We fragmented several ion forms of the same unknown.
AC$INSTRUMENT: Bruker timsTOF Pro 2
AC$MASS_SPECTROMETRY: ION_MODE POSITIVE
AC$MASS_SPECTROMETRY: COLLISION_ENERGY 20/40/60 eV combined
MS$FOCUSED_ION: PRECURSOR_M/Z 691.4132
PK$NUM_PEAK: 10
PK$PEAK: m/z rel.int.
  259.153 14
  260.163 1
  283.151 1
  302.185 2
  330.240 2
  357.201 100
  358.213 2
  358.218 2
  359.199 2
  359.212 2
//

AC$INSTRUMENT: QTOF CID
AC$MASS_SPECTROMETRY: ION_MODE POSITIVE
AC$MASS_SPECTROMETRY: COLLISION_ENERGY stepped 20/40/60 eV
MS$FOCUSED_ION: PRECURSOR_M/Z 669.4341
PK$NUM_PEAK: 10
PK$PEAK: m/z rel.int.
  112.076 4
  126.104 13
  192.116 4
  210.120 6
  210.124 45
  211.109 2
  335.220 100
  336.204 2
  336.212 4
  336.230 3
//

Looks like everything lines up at 334.2120 from 691.4132 as [2M+Na]+, 334.2134 from 669.4341 as [2M+H]+ neutral.
1. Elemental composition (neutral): C16H26N6O2
2. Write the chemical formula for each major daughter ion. from the [2M+H]+ precursor, 335.220 C16H27N6O2+, 210.124 C10H16N3O2+, 126.104 C6H12N3+, 112.076 C6H10NO+
3. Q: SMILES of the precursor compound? CCCn1c(C)nnc1CN1CCCC(O)(Cc2nc(C)no2)C1
